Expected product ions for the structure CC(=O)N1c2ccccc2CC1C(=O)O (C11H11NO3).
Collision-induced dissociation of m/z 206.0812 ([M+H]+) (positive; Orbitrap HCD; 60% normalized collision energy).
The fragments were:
strong (>30%): 118.065 [C8H8N+]
medium (5-30%): 91.054 [C7H7+] 43.018 [C2H3O+]
weak (<5%): 117.058 [C8H7N+]
